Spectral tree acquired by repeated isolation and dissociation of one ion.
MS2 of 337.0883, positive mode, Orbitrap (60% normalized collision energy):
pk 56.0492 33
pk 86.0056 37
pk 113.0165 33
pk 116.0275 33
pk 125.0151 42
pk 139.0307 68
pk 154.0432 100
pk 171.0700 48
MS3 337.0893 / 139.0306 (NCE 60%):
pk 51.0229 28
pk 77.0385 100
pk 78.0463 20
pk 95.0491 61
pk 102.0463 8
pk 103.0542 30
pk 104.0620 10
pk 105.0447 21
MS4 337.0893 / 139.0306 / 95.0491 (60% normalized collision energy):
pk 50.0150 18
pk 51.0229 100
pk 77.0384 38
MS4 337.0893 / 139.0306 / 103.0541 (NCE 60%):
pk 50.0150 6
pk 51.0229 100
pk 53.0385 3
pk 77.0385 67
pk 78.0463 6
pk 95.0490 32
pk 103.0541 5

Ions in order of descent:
C15H18ClN4OS+, minus C7H10N4OS gives C8H8Cl+, minus ClH gives C8H7+
What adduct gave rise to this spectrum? [M+H]+
Give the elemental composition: C15H17ClN4OS
Deduced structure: n1nc(C)sc1N1CC(NC(=O)CCc2cccc(Cl)c2)C1
